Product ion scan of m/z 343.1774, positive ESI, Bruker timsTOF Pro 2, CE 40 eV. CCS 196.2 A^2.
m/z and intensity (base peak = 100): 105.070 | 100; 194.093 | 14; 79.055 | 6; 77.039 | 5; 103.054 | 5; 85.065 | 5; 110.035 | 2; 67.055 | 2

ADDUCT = [M+H]+
FORMULA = C18H22N4O3
GROUPS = amide; benzene ring; pyrazole
SMILES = c1cccc(CNC(=O)C(=O)Nc2cnn(CC3CCCO3)c2)c1C
